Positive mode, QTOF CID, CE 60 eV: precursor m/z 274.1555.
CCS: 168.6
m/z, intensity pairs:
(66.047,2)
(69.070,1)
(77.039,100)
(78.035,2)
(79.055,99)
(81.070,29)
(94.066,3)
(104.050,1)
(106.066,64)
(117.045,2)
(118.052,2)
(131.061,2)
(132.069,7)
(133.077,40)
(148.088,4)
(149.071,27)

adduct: [M+H]+
candidate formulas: C15H19N3O2 (+1.8 ppm), C12H20FN3O3 (-2.4 ppm), C12H23ClF3N (+4.1 ppm), C13H24NO3P (-4.2 ppm), C9H21F2N3O4 (-6.5 ppm); 12 CHNOPSFCl formulas within 10 ppm
formula: C15H19N3O2
smiles: Cc1cc(C)nc(-c2noc(C3CCCOCC3)n2)c1
name: 2,4-dimethyl-6-[5-(oxepan-4-yl)-1,2,4-oxadiazol-3-yl]pyridine
